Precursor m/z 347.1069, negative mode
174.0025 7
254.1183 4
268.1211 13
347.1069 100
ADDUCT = [M-H]-
FORMULA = C17H20N2O4S
SMILES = CNS(=O)(=O)c1cc(C(=O)N2CCC(c3ccccc3C)C2)co1
NAME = N-methyl-4-[3-(2-methylphenyl)pyrrolidine-1-carbonyl]furan-2-sulfonamide
INSTRUMENT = Orbitrap ID-X
COLLISION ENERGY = NCE 20%
